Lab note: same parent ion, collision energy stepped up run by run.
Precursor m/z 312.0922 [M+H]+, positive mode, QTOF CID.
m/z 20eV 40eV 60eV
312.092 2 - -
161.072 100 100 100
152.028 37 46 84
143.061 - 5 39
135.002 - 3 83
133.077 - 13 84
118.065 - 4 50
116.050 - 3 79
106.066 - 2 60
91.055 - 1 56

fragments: 161.072 C9H9N2O+, 152.028 C6H6N3S+, 143.061 C9H7N2+, 135.002 C6H3N2S+, 133.077 C8H9N2+, 91.055 C7H7+
formula: C15H13N5OS
smiles: C(C)(Nc1ncnc2sccc12)c1ccc2[nH]c(=O)[nH]c2c1
